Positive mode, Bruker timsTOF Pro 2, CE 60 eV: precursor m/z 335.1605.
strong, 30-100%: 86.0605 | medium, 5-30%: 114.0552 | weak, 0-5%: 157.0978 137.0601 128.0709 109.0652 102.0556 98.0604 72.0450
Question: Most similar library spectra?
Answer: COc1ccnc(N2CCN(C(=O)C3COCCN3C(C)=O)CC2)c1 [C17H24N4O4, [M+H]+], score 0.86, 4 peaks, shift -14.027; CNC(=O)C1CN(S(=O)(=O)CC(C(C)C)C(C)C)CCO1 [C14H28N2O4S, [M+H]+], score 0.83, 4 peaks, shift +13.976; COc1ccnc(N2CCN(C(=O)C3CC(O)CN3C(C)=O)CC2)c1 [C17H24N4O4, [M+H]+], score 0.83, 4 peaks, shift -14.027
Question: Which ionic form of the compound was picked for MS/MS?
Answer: [M+H]+
Question: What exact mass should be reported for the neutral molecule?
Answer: 334.1529
Question: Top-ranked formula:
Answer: C17H22N2O5
Question: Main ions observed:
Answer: 128.0709 C6H10NO2+; 114.0552 C5H8NO2+; 86.0605 C4H8NO+; 72.0450 C3H6NO+
Question: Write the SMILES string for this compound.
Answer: COc1ccc2c(c1)OCCN(C(=O)C1CN(C(C)=O)CCO1)C2
Question: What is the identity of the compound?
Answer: 1-[2-(8-methoxy-2,3,4,5-tetrahydro-1,4-benzoxazepine-4-carbonyl)morpholin-4-yl]ethan-1-one
